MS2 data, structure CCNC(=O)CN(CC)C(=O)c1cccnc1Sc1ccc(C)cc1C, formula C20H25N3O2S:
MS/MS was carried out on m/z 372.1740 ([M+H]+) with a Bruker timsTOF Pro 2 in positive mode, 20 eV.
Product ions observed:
big peaks: 242.0637 [C14H12NOS+],372.1746 [C20H26N3O2S+],266.0959 [C12H16N3O2S+],327.1165 [C18H19N2O2S+]
mid-size peaks: 299.1206 [C17H19N2OS+],244.0620,268.0938
small peaks: 329.1147,131.1186 [C6H15N2O+]
CCS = 192.3
